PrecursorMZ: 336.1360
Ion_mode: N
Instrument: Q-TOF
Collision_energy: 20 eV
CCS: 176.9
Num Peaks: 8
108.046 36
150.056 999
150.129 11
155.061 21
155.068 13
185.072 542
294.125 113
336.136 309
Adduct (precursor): [M-H]-. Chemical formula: C19H19N3O3. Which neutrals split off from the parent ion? C2H2O (ketene) to 294.125. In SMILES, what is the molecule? CC(=O)Nc1cccc(OCCNC(=O)c2ccc3cc[nH]c3c2)c1.
